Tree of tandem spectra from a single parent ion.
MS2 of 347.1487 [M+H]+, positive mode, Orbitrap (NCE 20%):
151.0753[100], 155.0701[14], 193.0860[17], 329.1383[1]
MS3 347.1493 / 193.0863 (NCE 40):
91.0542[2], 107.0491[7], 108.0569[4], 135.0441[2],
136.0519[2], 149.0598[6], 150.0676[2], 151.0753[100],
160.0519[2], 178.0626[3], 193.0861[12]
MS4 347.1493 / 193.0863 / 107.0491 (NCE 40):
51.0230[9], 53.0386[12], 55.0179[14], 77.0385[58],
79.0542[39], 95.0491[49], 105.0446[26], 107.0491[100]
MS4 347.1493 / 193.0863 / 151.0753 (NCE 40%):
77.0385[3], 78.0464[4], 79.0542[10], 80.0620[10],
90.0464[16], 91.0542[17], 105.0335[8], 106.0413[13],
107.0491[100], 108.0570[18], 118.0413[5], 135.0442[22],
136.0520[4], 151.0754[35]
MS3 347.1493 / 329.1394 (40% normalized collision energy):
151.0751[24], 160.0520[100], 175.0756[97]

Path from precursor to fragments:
C19H23O6+, minus C8H10O3 gives C11H13O3+, minus C4H6O2 gives C7H7O+
C19H23O6+, minus C8H10O3 gives C11H13O3+, minus C2H2O gives C9H11O2+
C19H23O6+, minus H2O gives C19H21O5+
Molecular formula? C19H22O6
What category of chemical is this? Phenylpropanoids and polyketides > Linear 1,3-diarylpropanoids > Chalcones and dihydrochalcones
What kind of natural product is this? Shikimates and Phenylpropanoids; Flavonoids; Chalcones
Connectivity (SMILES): COc1cc(O)c(C(=O)CCc2ccc(OC)c(OC)c2)c(OC)c1
Which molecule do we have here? 3-(3,4-dimethoxyphenyl)-1-(2-hydroxy-4,6-dimethoxyphenyl)propan-1-one
